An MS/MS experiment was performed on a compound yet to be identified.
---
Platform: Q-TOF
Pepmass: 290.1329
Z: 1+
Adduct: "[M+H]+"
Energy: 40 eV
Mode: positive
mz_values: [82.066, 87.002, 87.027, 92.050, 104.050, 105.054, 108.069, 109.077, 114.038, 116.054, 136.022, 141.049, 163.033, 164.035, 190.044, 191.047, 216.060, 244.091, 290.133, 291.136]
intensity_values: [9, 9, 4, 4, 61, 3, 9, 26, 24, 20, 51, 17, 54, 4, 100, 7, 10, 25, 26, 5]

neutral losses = C2H6O (ethanol) to 244.091
formula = C15H19N3OS
smiles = CCOC1CCN(c2nc(-c3ccccc3)ns2)CC1
